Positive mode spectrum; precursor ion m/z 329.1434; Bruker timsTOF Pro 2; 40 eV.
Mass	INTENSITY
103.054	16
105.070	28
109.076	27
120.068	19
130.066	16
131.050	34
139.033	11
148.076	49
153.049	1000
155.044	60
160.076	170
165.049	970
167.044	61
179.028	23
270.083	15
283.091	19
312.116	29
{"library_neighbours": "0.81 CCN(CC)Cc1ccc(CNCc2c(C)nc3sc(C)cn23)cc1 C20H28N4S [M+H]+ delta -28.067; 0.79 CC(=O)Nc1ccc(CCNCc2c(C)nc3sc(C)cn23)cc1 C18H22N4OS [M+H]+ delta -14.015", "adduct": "[M+H]+", "candidate_formulas": "C17H20N4OS (+1.0 ppm), C14H27ClFO3P (-2.8 ppm), C15H25N2O2PS (-4.0 ppm), C14H24N4OS2 (-9.2 ppm), C14H21ClF4N2 (+9.7 ppm); 48 CHNOPSFCl formulas within 10 ppm", "formula": "C17H20N4OS", "precursor_ion": "C17H21N4OS+", "fragments": "165.049 C8H9N2S+; 160.076 C10H10NO+; 153.049 C7H9N2S+", "rdbe": "10", "smiles": "Cc1cn2c(CNCCc3cccc(C(N)=O)c3)c(C)nc2s1"}
